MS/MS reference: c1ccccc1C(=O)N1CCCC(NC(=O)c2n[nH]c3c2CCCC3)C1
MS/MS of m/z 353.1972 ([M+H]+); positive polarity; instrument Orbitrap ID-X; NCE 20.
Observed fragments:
mass = [188.1070, 353.1969, 84.0806, 231.1605, 105.0335, 167.0815, 205.1335, 335.1876];
relInt = [1.00, 0.89, 0.36, 0.27, 0.15, 0.05, 0.04, 0.03];
ann = ["C12H14NO+", "C20H25N4O2+", "C5H10N+", "C13H19N4+", "C7H5O+", "", "C12H17N2O+", "C20H23N4O+"]
